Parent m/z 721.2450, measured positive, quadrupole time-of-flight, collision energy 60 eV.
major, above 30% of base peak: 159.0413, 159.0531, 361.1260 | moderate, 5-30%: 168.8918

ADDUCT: [2M+H]+
NEUTRAL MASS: 360.1198
FORMULA: C18H15F3N4O
